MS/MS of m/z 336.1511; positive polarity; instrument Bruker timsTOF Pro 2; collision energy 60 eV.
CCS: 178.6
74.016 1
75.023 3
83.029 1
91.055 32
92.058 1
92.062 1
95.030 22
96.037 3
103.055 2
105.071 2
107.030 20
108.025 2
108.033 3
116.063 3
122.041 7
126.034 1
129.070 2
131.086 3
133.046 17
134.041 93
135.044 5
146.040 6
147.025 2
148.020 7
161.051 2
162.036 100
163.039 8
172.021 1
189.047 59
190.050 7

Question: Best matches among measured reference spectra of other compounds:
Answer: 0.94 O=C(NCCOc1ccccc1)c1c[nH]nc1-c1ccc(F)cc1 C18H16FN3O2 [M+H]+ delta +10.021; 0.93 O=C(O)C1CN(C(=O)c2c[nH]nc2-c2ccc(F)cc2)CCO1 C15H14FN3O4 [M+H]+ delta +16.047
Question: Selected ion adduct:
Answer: [M+H]+
Question: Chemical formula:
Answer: C20H18FN3O
Question: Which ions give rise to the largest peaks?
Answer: 189.047 C10H6FN2O+; 146.040 C9H5FN+; 131.086 C10H11+; 95.030 C6H4F+
Question: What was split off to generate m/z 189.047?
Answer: C10H13N
Question: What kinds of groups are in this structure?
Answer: amide, benzene ring, pyrazole, aryl fluoride
Question: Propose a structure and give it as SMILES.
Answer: O=C(NC1CC1Cc1ccccc1)c1c[nH]nc1-c1ccc(F)cc1
